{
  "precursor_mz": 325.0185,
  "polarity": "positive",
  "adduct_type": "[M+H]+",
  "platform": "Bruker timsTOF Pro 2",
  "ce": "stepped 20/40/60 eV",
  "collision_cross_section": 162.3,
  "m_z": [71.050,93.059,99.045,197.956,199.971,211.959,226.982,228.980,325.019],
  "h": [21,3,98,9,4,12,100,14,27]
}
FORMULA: C13H13BrN2O3
SMILES: COc1ccc(Br)cc1-c1noc(C2CCOC2)n1
